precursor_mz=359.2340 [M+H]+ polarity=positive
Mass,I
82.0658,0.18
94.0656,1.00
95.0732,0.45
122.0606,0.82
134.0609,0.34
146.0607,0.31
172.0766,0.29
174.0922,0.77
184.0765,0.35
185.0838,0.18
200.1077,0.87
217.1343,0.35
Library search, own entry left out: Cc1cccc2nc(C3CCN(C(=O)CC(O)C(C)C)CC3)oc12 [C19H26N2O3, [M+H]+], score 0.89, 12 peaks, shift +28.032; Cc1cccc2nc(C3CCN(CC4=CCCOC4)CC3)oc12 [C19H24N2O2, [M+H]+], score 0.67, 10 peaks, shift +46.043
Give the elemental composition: C21H30N2O3
Best-matching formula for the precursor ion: C21H31N2O3+
Fragmentation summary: 200.1077 C13H14NO+; 174.0922 C11H12NO+; 122.0606 C7H8NO+; 95.0732 C6H9N+; 94.0656 C6H8N+
If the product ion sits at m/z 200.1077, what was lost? C8H17NO2
What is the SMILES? Cc1cccc2nc(C3CCN(C(=O)CC(O)CC(C)(C)C)CC3)oc12
Which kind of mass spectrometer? Bruker timsTOF Pro 2
CE: 60 eV
